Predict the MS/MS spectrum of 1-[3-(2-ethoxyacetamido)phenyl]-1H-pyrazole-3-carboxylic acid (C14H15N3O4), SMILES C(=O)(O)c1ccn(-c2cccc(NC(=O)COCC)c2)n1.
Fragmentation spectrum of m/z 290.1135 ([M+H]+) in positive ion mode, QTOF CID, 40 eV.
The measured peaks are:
131.0613 -> I=3
142.0531 -> I=17 "C9H6N2+"
145.0764 -> I=5 "C9H9N2+"
170.0721 -> I=3 "C10H8N3+"
172.0876 -> I=4 "C10H10N3+"
185.0593 -> I=3
186.0669 -> I=5 "C10H8N3O+"
196.0509 -> I=9 "C11H6N3O+"
198.0666 -> I=100 "C11H8N3O+"
200.0829 -> I=11 "C11H10N3O+"
214.0985 -> I=5 "C12H12N3O+"
272.1036 -> I=20 "C14H14N3O3+"
Collision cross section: 173.3
